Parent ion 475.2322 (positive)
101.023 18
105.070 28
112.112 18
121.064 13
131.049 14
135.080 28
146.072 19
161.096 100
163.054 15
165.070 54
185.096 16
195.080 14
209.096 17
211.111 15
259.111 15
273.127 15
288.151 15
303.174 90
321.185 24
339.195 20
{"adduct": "[M+H]+", "formula": "C26H34O8", "fragments": "303.174 C22H23O+; 165.070 C13H9+; 161.096 C11H13O+", "smiles": "CC1CC2C(C(O)CC3(C)C2CCC3(O)C(=O)COC(=O)CCC(=O)O)C2(C)C=CC(=O)C=C12", "name": "Methylprednisolone hemisuccinate", "instrument": "Orbitrap ID-X, MSn scans merged into one pseudo-MS2", "collision_energy": "NCE 15/20/30/40/60 merged"}
